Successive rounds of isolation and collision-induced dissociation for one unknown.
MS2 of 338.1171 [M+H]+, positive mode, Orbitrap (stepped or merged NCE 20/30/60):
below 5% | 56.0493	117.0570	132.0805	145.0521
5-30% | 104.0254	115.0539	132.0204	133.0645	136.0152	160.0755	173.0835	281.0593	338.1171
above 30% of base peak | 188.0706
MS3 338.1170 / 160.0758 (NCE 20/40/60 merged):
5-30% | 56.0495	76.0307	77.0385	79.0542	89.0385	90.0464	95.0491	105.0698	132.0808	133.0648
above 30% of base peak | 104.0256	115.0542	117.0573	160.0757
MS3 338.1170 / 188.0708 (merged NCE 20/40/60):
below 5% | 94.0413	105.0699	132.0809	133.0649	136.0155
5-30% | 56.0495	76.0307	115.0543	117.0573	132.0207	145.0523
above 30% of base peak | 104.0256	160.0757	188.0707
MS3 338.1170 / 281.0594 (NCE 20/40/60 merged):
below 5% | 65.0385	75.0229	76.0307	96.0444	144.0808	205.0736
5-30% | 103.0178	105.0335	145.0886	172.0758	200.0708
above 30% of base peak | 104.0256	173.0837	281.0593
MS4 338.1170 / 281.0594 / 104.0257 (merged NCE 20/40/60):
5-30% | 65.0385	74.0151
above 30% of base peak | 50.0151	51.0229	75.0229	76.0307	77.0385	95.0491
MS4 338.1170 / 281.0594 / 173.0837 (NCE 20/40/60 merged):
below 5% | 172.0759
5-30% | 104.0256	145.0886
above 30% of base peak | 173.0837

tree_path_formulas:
C15H20N3O4S+, minus C5H10N2O3S gives C10H10NO+
C15H20N3O4S+, minus C4H10N2O2S gives C11H10NO2+
C15H20N3O4S+, minus C3H7N gives C12H13N2O4S+, minus C5H9N2O3S gives C7H4O+
C15H20N3O4S+, minus C3H7N gives C12H13N2O4S+, minus CH2NO3S gives C11H11NO+
FORMULA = C15H19N3O4S
NAME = N-cyclopropyl-4-(3-sulfamoylpyrrolidine-1-carbonyl)benzamide
SMILES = NS(=O)(=O)C1CCN(C(=O)c2ccc(C(=O)NC3CC3)cc2)C1
